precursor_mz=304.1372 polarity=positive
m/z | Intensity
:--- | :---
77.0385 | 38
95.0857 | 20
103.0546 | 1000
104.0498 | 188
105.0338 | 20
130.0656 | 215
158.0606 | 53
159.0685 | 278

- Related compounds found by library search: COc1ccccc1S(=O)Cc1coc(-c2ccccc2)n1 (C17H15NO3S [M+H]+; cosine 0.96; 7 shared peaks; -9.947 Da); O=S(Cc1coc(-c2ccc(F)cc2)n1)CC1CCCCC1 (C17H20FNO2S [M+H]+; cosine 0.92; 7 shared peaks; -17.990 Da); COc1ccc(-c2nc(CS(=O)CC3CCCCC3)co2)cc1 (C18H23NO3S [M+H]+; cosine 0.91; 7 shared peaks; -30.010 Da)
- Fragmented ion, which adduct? [M+H]+
- Which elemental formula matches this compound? C17H21NO2S
- Precursor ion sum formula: C17H22NO2S+
- Which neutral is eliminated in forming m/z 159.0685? C7H13OS
- Key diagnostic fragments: 77.0385 = phenyl
- Structure, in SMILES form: O=S(Cc1coc(-c2ccccc2)n1)CC1CCCCC1
- Which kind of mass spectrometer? Bruker timsTOF Pro 2
- Energy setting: 40 eV
- CCS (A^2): 174.4
